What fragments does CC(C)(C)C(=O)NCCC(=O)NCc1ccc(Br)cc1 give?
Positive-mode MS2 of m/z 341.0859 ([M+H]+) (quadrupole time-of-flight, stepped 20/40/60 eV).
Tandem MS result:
s (above 30% of base peak): 156.103 [C8H14NO2+], 168.966 [C7H6Br+]
m (5-30%): 341.087 [C15H22BrN2O2+], 240.002 [C10H11BrNO+], 114.092 [C6H12NO+]
w (below 5%): 102.092 [C5H12NO+]
